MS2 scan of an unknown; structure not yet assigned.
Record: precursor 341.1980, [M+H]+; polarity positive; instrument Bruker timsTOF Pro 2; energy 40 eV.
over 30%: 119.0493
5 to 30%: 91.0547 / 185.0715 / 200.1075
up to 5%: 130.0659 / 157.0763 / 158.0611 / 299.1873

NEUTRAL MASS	340.1899
DIAGNOSTIC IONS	91.0547 = benzyl/tropylium
FORMULA	C19H24N4O2
RDBE	10
SMILES	CC(=O)N(C)C1CCN(C(=O)c2cccc(Cn3ccnc3)c2)CC1
NAME	N-(1-{3-[(1H-imidazol-1-yl)methyl]benzoyl}piperidin-4-yl)-N-methylacetamide
